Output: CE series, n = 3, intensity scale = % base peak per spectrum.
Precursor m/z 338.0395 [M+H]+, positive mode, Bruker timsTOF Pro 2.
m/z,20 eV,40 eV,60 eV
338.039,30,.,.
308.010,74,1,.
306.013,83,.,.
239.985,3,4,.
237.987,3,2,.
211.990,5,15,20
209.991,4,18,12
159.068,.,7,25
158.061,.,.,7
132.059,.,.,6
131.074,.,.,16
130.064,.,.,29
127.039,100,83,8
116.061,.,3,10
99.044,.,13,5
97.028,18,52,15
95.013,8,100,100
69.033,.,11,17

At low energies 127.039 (C6H7O3+) dominates the spectrum; 95.013 (C5H3O2+) does so at high energies.
- Formula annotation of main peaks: 306.013 C14H13BrNO2+; 209.991 C9H9BrN+; 159.068 C10H9NO+; 131.074 C9H9N+; 130.064 C9H8N+; 127.039 C6H7O3+; 116.061 C9H8+; 99.044 C5H7O2+
- Molecular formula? C15H16BrNO3
- Give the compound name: methyl 1-(8-bromo-1,2,3,4-tetrahydroisoquinoline-2-carbonyl)cyclopropane-1-carboxylate
- Top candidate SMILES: COC(=O)C1(C(=O)N2CCc3cccc(Br)c3C2)CC1
